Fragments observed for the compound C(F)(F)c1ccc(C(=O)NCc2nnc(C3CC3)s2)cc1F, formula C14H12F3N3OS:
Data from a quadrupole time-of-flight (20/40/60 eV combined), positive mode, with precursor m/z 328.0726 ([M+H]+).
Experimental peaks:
328.073	100 C14H13F3N3OS+
173.023	99
145.027	69 C7H4F3+
139.033	20
308.067	10 C14H12F2N3OS+
154.044	5
127.033	5
85.011	5
125.021	4
290.056	3 C14H10F2N3S+
95.030	3 C6H4F+
